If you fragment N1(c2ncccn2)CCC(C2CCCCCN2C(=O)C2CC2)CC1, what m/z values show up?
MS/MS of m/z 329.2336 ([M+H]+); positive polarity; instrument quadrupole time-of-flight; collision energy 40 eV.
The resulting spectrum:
strong (>30%): 108.0560 [C5H6N3+] 261.2078 [C15H25N4+]
medium (5-30%): 69.0335 [C4H5O+] 81.0697 [C6H9+] 98.0968 [C6H12N+] 122.0716 [C6H8N3+] 134.0716 [C7H8N3+] 137.1329 [C10H17+] 154.1593 [C10H20N+] 166.1597 [C11H20N+] 244.1813 [C15H22N3+] 329.2341 [C19H29N4O+]
weak (<5%): 79.0290 [C4H3N2+] 86.0600 [C4H8NO+] 95.0855 [C7H11+] 96.0560 [C4H6N3+] 149.1334 [C11H17+] 160.0879 [C9H10N3+] 162.1029 [C9H12N3+] 259.1923 [C15H23N4+]
CCS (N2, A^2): 175.1
